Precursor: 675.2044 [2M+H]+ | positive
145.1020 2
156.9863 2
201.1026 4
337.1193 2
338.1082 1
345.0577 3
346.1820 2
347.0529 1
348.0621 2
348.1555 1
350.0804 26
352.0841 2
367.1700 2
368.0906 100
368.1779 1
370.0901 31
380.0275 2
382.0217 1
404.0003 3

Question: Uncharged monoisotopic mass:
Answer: 337.0984
Question: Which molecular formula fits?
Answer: C16H19NO5S
Question: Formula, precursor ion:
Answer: C32H39N2O10S2+
Question: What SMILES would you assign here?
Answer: N1(S(=O)(=O)c2cc(C(=O)O)ccc2OC)CC2CC=CCC2C1
Question: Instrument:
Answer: Bruker timsTOF Pro 2
Question: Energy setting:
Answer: 40 eV
Question: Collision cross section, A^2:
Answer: 253.5
